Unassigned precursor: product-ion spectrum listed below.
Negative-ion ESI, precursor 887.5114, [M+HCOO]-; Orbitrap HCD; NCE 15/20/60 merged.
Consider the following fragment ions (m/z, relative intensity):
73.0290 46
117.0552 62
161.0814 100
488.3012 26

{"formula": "C43H74N2O14", "smiles": "COC1C(O)CC(=O)OC(C)CC=CC=CC(OC2CCC(N(C)C)C(C)O2)C(C)CC(CC=O)C1OC1OC(C)C(OC2CC(C)(O)C(O)C(C)O2)C(N(C)C)C1O", "name": "Spiramycin", "main_family": "Streptomycetaceae"}
